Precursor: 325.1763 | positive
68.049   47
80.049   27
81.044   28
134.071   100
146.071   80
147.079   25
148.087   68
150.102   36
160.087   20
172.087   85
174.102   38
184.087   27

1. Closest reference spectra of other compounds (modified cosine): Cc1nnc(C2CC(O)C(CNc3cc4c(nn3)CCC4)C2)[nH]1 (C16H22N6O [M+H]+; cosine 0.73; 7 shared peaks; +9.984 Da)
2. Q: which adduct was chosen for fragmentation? [M+H]+
3. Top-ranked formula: C17H20N6O
4. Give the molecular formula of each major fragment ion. 172.087 C10H10N3+, 148.087 C8H10N3+, 146.071 C8H8N3+, 134.071 C7H8N3+, 68.049 C4H6N+
5. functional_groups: nitrile; pyridine
6. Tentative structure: Cc1cc(NCC2CCC(c3nc(C4CC4)n[nH]3)O2)c(C#N)cn1
7. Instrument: Orbitrap ID-X
8. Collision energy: NCE 60
